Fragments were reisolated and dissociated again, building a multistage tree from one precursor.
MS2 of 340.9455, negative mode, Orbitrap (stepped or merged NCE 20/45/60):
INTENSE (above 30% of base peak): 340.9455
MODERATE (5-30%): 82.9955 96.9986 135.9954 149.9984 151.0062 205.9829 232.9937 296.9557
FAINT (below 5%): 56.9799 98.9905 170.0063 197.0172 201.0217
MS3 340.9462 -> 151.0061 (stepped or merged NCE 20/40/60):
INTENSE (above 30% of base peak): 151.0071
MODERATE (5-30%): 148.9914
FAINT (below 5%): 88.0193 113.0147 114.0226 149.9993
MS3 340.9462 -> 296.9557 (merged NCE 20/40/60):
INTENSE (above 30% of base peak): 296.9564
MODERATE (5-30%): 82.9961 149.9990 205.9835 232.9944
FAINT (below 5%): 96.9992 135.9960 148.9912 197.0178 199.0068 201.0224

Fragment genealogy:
C12H6ClN2O4S2- -(C5H2O4S2)-> C7H4ClN2-
C12H6ClN2O4S2- -(CO2)-> C11H6ClN2O2S2-
Q: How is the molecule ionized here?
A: [M-H]-
Q: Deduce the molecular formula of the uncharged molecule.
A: C12H7ClN2O4S2
Q: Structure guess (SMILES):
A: O=S(=O)(Nc1ccc(Cl)c(C#N)c1)c1ccc(C(=O)O)s1
